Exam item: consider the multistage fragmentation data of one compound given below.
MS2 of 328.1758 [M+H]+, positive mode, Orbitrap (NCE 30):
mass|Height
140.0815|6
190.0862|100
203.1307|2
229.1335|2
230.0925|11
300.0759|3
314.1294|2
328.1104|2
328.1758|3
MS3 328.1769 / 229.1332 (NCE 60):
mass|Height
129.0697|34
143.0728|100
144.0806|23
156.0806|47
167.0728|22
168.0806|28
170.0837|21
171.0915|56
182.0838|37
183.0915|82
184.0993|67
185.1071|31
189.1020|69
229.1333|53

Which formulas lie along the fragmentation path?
C17H22N5O2+, minus C3H5N3O gives C14H17N2O+
Question: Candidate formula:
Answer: C17H21N5O2
Question: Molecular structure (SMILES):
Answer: O=C(c1ccc(N2CCOCC2)cc1)N1CC(Cn2ccnn2)C1
